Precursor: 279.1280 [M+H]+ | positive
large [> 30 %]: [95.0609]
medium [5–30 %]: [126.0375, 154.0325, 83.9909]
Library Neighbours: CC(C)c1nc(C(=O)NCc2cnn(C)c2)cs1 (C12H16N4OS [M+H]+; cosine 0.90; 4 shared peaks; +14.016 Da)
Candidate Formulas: C14H24Cl2O (+1.1 ppm), C13H18N4OS (+2.1 ppm), C11H20FN2O3P (+4.2 ppm), C10H16F2N4O3 (+6.0 ppm), C15H19ClN2O (+7.7 ppm); 21 CHNOPSFCl formulas within 10 ppm
Formula: C13H18N4OS
Fragments: 154.0325 C7H8NOS+, 126.0375 C6H8NS+, 95.0609 C5H7N2+
Rdbe: 7
Smiles: CC(C)c1ncc(C(=O)N(C)Cc2nccn2C)s1
Name: N-methyl-N-[(1-methyl-1H-imidazol-2-yl)methyl]-2-(propan-2-yl)-1,3-thiazole-5-carboxamide
Instrument: Bruker timsTOF Pro 2
Collision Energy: 40 eV
Ccs: 169.5
